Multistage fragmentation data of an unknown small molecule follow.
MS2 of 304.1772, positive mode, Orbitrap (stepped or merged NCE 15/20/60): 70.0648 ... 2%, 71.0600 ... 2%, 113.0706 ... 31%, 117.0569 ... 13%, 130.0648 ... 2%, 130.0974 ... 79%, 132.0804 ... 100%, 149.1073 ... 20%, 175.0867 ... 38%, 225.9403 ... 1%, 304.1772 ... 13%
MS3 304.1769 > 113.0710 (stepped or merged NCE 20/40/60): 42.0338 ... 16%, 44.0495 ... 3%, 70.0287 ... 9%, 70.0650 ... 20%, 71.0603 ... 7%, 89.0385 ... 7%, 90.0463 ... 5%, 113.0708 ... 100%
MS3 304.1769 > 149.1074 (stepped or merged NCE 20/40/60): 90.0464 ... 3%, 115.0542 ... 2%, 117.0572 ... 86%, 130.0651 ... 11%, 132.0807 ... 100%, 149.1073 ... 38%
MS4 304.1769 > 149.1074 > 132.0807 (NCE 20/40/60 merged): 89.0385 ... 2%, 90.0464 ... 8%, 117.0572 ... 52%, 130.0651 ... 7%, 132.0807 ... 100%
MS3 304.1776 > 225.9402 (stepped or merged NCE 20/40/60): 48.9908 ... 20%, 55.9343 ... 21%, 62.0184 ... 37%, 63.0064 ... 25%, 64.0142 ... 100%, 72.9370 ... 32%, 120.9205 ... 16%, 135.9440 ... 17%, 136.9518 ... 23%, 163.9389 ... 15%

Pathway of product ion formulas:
C15H22N5O2+ -(C10H13N3O)-> C5H9N2O+
C15H22N5O2+ -(C6H9N3O2)-> C9H13N2+ -(H3N)-> C9H10N+
Which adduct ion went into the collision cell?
[M+H]+
What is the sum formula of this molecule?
C15H21N5O2
In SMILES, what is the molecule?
O=C(NCCN1CCNC1=O)NC1CCCc2cccnc21
